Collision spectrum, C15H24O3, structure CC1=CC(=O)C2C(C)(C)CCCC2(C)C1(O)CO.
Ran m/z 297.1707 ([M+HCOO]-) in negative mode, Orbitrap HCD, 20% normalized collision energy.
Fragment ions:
44.998,1.000
191.144,0.028
193.123,0.023
219.138,0.155
221.154,0.162
235.133,0.023
251.164,0.048
297.169,0.024
